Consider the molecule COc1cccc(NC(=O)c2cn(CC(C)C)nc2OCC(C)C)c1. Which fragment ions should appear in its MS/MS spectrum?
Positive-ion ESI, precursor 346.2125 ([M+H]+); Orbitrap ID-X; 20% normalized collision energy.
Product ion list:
mz,intensity,formula
141.1020,36,C7H13N2O+
167.0812,714,C8H11N2O2+
185.0918,225,
223.1438,194,C12H19N2O2+
241.1542,59,
272.1393,22,C15H18N3O2+
290.1494,999,C15H20N3O3+
346.2113,936,C19H28N3O3+
